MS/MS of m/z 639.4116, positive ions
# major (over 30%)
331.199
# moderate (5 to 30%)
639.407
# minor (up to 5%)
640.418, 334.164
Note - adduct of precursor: [2M+Na]+. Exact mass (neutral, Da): 308.2100. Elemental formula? C17H28N2O3. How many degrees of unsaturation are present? 5. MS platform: Bruker timsTOF Pro 2. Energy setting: 20 eV. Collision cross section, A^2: 258.6.
